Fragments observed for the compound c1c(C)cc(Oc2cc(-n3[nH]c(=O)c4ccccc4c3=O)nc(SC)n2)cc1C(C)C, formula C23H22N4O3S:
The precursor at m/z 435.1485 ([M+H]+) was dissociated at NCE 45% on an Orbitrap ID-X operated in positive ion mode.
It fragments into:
ms2 = [
    (105.0698, 0.04, "C8H9+"),
    (158.0237, 0.04),
    (158.0965, 0.03),
    (164.0529, 0.21),
    (191.0765, 0.06),
    (201.1024, 0.04),
    (206.0999, 1.00),
    (212.0457, 0.03),
    (213.0297, 0.49),
    (387.1460, 0.03, "C22H19N4O3+"),
    (393.1022, 0.05, "C20H17N4O3S+"),
    (435.1494, 0.07, "C23H23N4O3S+")
]
